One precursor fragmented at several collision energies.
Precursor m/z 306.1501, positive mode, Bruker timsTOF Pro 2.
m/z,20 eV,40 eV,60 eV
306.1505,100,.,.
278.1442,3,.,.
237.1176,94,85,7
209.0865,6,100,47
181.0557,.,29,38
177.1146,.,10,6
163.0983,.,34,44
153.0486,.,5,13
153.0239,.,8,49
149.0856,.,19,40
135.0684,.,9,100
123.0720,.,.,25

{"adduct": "[M+H]+", "fragments": "237.1176 C11H17N4S+; 209.0865 C9H13N4S+; 181.0557 C7H9N4S+; 177.1146 C9H13N4+; 163.0983 C8H11N4+", "formula": "C13H19N7S", "smiles": "C1CN(c2cc(NCCCn3ccnn3)ncn2)CCS1", "name": "6-(thiomorpholin-4-yl)-N-[3-(1H-1,2,3-triazol-1-yl)propyl]pyrimidin-4-amine"}
